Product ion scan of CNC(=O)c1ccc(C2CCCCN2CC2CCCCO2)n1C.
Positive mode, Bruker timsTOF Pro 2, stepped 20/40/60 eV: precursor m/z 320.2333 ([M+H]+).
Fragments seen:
data = [(79.055, 4, "C6H7+"), (81.070, 5, "C6H9+"), (82.065, 5, "C5H8N+"), (94.066, 21, "C6H8N+"), (107.074, 8, "C7H9N+"), (117.070, 3, "C9H9+"), (120.081, 12, "C8H10N+"), (122.061, 3, "C7H8NO+"), (132.081, 5, "C9H10N+"), (133.089, 3, "C9H11N+"), (146.098, 6, "C10H12N+"), (148.113, 57, "C10H14N+"), (151.087, 3, "C8H11N2O+"), (174.092, 11, "C11H12NO+"), (176.108, 7, "C11H14NO+"), (182.155, 5, "C11H20NO+"), (191.118, 4, "C11H15N2O+"), (205.134, 100, "C12H17N2O+"), (289.192, 26, "C17H25N2O2+"), (320.234, 34, "C18H30N3O2+")]
CCS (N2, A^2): 176.5
